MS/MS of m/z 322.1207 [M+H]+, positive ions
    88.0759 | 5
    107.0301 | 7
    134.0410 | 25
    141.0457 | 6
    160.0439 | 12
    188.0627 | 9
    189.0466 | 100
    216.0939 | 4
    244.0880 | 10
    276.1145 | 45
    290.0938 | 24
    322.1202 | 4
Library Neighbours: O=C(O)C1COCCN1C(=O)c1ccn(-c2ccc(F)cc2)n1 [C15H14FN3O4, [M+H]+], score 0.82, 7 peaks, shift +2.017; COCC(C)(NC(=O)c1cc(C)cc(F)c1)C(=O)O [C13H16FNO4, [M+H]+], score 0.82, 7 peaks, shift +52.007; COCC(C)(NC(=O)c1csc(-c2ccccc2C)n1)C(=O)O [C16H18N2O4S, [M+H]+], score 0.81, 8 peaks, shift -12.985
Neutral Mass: 321.1125
Formula: C15H16FN3O4
Precursor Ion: C15H17FN3O4+
Fragments: 290.0938 C14H13FN3O3+, 276.1145 C14H15FN3O2+, 189.0466 C10H6FN2O+
Rdbe: 9
Groups: carboxylic acid, amide, methoxy, benzene ring, pyrazole, aryl fluoride
Smiles: COCC(C)(NC(=O)c1ccn(-c2cccc(F)c2)n1)C(=O)O
Instrument: Bruker timsTOF Pro 2
Collision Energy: 20/40/60 eV combined
Ccs: 173.8
